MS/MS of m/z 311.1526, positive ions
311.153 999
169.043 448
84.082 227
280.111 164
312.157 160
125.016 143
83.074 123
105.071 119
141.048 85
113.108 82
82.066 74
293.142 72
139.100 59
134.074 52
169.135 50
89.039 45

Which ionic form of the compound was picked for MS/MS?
[M+H]+
Formulas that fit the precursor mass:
C16H23ClN2O2 (+1.7 ppm), C14H19FN4O3 (+3.9 ppm), C14H27FO2S2 (+5.4 ppm), C8H20FN8O2P (+7.2 ppm); 32 CHNOPSFCl formulas within 10 ppm
Provide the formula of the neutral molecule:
C16H23ClN2O2
What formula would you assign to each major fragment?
280.111 C15H19ClNO2+, 169.043 C9H10ClO+, 84.082 C5H10N+
Elucidated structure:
CNC1CCN(C(=O)C(C)Oc2cc(C)ccc2Cl)CC1
Which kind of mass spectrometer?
Bruker timsTOF Pro 2
CE:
20/40/60 eV combined
CCS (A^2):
169.3
